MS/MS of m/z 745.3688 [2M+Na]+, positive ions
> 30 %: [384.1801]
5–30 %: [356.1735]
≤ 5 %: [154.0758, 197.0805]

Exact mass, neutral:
361.1903
Formula:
C21H23N5O
Which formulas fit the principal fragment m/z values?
384.1801 C21H23N5NaO+
Any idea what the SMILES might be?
Cc1ccc(Cc2nnn(CC(=O)NC(c3ccccc3)C3CC3)n2)cc1
Substance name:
N-[cyclopropyl(phenyl)methyl]-2-{5-[(4-methylphenyl)methyl]-2H-1,2,3,4-tetrazol-2-yl}acetamide
Instrument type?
Bruker timsTOF Pro 2
Collision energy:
stepped 20/40/60 eV
Collision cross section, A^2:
269.3
